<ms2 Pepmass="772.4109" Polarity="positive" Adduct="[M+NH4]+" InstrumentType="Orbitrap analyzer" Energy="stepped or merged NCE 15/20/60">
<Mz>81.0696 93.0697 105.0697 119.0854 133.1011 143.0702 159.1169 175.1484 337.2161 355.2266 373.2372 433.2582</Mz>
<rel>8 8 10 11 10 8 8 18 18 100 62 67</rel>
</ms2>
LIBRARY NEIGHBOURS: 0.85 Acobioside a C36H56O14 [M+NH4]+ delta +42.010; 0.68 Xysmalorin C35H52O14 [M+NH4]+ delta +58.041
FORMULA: C38H58O15
CLASS: Lipids and lipid-like molecules > Steroids and steroid derivatives > Steroid lactones
SMILES: COC1C(O)C(C)OC(OC2C(CO)OC(OC3CC4CCC5C(CCC6(C)C(C7=CC(=O)OC7)CCC56O)C4(C)C(OC(C)=O)C3)C(O)C2O)C1O
